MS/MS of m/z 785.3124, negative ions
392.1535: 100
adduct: [2M-H]-
neutral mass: 393.1601
formula: C21H20FN5O2
precursor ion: C42H39F2N10O4-
instrument: Bruker timsTOF Pro 2
collision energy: 20 eV
ccs: 264.9
